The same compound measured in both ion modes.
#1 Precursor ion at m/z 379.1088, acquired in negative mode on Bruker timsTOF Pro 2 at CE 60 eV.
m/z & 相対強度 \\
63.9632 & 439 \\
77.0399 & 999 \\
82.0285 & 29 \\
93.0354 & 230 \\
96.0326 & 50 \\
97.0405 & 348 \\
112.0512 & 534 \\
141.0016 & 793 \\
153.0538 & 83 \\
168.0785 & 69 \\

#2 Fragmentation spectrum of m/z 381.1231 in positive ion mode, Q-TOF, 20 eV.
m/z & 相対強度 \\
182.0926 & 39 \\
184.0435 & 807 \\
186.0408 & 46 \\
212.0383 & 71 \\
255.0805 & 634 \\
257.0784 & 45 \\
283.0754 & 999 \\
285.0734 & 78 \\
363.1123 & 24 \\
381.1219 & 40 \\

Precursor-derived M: 380.1161 from 379.1088 as [M-H]-; 380.1158 from 381.1231 as [M+H]+.
Molecular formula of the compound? C16H20N4O5S. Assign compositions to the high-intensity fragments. from the [M+H]+ precursor, 283.0754 C12H15N2O4S+; 255.0805 C11H15N2O3S+; 212.0383 C9H10NO3S+; 184.0435 C8H10NO2S+; 182.0926 C8H12N3O2+. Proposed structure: Cc1cc(NC(=O)CN(C)C(=O)CN(C)S(=O)(=O)c2ccccc2)no1.
